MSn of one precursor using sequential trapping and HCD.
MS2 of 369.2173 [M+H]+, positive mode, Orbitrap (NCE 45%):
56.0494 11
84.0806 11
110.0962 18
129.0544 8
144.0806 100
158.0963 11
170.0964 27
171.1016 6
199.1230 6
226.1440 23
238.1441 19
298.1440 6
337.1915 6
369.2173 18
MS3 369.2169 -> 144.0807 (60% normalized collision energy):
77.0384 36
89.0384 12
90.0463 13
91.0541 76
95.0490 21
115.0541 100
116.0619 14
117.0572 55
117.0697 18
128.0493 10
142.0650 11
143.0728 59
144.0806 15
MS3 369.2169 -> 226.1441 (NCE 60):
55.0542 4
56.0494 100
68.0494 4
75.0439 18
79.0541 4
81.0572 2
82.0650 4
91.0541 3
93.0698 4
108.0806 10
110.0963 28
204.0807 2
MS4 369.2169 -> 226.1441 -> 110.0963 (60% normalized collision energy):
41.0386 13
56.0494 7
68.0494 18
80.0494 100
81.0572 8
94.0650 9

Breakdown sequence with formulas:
C22H29N2O3+ -(C12H19NO3)-> C10H10N+
C22H29N2O3+ -(C10H9N)-> C12H20NO3+ -(C5H8O3)-> C7H12N+
Best-fit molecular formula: C22H28N2O3
Which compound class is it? Corynanthean-type alkaloids
Structure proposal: CCC1CN2CCc3c([nH]c4ccccc34)C2CC1C(=COC)C(=O)OC
Compound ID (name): Hirsutine
Known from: Uncaria rhynchophylla, Uncaria callophylla, among others
